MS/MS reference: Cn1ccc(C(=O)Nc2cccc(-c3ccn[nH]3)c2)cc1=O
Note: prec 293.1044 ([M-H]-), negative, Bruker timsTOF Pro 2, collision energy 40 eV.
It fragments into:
ions = [(293.105, 22), (184.052, 999), (141.046, 84), (114.035, 24), (108.046, 275), (80.050, 195)]
Ion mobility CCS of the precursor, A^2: 173.6
